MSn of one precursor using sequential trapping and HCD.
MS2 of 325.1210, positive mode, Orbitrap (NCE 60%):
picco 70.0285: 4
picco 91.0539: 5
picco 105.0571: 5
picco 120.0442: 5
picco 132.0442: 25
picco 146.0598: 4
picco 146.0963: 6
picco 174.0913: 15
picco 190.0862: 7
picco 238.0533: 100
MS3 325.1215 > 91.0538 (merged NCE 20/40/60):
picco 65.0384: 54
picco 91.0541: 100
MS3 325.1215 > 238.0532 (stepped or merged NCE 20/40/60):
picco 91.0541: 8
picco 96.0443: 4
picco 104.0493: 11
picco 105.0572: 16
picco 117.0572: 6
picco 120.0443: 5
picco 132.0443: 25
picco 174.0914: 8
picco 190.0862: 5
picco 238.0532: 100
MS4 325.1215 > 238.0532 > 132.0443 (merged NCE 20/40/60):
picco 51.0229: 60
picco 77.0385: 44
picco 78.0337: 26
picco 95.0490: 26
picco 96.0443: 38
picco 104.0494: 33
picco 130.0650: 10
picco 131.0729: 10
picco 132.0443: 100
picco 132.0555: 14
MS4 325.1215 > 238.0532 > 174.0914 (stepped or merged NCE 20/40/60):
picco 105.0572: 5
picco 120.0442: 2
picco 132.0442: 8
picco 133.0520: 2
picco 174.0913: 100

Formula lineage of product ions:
C15H21N2O4S+ -(C4H9NO)-> C11H12NO3S+ -(C3H6O2S)-> C8H6NO+
C15H21N2O4S+ -(C4H9NO)-> C11H12NO3S+ -(O2S)-> C11H12NO+
Question: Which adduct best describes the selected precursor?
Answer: [M+H]+
Question: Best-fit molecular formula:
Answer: C15H20N2O4S
Question: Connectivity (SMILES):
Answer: O=C(c1ccc(N2CCCCS2(=O)=O)cc1)N1CCOCC1
